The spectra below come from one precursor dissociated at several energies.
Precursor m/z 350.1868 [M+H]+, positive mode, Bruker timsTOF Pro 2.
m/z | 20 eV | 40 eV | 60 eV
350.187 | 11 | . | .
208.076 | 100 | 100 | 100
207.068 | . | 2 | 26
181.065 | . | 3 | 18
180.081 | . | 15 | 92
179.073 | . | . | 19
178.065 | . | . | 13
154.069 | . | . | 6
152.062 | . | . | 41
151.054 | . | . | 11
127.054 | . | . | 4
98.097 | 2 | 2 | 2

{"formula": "C21H23N3O2", "smiles": "CCN(CC(=O)NC(c1cccnc1)c1cc2ccccc2o1)C1CC1"}
